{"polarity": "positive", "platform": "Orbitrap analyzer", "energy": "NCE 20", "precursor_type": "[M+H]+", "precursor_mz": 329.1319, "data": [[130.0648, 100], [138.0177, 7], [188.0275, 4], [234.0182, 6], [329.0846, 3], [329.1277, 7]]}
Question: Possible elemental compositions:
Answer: C18H20N2O2S (+0.2 ppm), C16H14F2N6 (-0.5 ppm), C16H22FO4P (+2.0 ppm), C13H21ClN6S (+2.8 ppm), C20H21ClO2 (+4.9 ppm); 30 CHNOPSFCl formulas within 5 ppm
Question: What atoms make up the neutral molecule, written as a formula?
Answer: C18H20N2O2S
Question: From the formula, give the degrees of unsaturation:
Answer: 10
Question: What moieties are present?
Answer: amide, thioether, benzene ring, indole, furan
Question: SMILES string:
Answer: Cc1ccc(CNC(=O)CCSCc2c[nH]c3ccccc23)o1
Question: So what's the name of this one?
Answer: 3-[(1H-indol-3-ylmethyl)sulfanyl]-N-[(5-methyl-2-furyl)methyl]propanamide
